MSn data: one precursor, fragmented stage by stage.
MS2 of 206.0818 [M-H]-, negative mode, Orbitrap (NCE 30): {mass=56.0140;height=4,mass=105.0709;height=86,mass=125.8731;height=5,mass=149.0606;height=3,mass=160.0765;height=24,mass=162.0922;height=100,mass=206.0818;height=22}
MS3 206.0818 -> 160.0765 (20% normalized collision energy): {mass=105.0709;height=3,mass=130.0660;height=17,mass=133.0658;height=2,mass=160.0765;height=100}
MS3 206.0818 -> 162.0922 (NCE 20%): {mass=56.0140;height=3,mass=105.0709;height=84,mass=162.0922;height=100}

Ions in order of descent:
C11H12NO3- -(CH2O2)-> C10H10NO-
C11H12NO3- -(CO2)-> C10H12NO-
Q: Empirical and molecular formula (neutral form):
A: C11H13NO3
Q: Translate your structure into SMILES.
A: Cc1ccc(C(=O)NCC(=O)O)cc1C
Q: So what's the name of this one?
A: 3,4-Dimethylhippuric acid
